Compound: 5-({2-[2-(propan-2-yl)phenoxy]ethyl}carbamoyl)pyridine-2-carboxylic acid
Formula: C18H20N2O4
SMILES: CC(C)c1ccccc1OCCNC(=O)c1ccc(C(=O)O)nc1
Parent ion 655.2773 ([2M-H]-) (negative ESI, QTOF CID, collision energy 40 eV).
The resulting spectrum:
"327.1360","100"
"135.0815","90"
"283.1458","46"
"191.0464","39"
"147.0561","4"
CCS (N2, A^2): 264.7
